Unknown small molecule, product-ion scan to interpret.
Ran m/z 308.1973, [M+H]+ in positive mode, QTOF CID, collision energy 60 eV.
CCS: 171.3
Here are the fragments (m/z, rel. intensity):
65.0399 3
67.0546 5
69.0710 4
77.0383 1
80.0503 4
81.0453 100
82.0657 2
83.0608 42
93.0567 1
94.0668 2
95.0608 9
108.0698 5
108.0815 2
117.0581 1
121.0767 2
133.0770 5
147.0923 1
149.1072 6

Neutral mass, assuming [M+H]+: 308.1973 - 1.0073 = 307.1900 Da.
Against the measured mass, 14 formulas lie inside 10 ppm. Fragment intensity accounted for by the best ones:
C16H25N3O3 +1.4 ppm, 100%
C10H26N7O2P +4.8 ppm, 95%
C9H22FN9O2 +6.4 ppm, 96%
C14H22FN7 -6.7 ppm, 100%
C14H24F3N3O +9.4 ppm, 96%
Fragments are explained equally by C16H25N3O3 and C14H22FN7; identified formula C16H25N3O3 (+1.4 ppm, RDBE 6).
Sub-formulas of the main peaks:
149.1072 C9H13N2+, loss of C7H13NO3
95.0608 C5H7N2+, loss of C11H19NO3
83.0608 C4H7N2+, loss of C12H19NO3
81.0453 C4H5N2+, loss of C12H21NO3
67.0546 C5H7+, loss of C11H19N3O3
Match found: C16H25N3O3 / COCC1(C(=O)O)CCCN1Cc1ccnn1C1CCCC1
